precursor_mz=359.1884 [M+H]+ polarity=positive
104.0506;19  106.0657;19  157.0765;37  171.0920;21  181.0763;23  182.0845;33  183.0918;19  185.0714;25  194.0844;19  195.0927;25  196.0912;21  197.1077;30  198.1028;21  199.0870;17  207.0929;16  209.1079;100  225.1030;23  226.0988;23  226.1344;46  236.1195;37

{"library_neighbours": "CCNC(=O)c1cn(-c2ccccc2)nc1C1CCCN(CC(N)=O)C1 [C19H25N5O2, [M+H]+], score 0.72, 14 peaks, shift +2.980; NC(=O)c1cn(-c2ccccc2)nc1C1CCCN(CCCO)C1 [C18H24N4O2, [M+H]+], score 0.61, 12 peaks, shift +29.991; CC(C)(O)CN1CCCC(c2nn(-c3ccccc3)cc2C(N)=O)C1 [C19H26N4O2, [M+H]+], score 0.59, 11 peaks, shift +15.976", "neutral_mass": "358.1805", "candidate_formulas": "C19H23FN4O2 (+1.7 ppm), C12H31N4O4PS (+2.1 ppm), C18H27FO6 (+5.5 ppm), C18H31ClN2OS (-9.6 ppm); 62 CHNOPSFCl formulas within 10 ppm", "formula": "C19H23FN4O2", "fragments": "236.1195 C12H15FN3O+; 226.1344 C14H16N3+; 197.1077 C13H13N2+; 185.0714 C11H9N2O+; 157.0765 C10H9N2+", "smiles": "N1(C(=O)C(C)(C)F)CCCC(c2nn(-c3ccccc3)cc2C(N)=O)C1", "instrument": "Bruker timsTOF Pro 2", "collision_energy": "60 eV", "ccs": "183.7"}
